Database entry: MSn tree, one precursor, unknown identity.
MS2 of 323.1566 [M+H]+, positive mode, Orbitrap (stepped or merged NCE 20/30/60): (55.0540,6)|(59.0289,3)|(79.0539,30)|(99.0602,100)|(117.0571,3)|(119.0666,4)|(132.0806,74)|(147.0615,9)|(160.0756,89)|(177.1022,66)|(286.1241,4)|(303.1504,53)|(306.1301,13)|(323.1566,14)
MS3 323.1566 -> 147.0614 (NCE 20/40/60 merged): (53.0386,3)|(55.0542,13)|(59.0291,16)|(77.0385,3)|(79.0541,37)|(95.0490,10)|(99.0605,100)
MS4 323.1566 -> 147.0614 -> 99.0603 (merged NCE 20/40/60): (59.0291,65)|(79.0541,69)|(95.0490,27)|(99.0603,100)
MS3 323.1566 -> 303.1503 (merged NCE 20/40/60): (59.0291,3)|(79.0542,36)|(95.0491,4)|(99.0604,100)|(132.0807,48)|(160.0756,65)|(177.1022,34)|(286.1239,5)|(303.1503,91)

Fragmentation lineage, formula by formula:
C17H21F2N2O2+ -(C10H12N2O)-> C7H9F2O+ -(CHFO)-> C6H8F+
C17H21F2N2O2+ -(FH)-> C17H20FN2O2+
1. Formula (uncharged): C17H20F2N2O2
2. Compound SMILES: NC(=O)C1Cc2ccccc2N(C(=O)C2CCCC(F)(F)C2)C1
